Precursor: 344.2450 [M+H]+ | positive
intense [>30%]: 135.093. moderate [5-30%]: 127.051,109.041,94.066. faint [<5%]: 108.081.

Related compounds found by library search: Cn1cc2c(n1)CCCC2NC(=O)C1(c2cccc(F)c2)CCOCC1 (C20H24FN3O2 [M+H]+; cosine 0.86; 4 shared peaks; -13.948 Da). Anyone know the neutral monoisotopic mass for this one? 343.2372. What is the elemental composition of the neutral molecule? C19H29N5O. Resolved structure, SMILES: CCC(CC)n1nc(C)cc1C(=O)N(C)C1CCCc2c1cnn2C. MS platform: Orbitrap ID-X. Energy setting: NCE 60%.
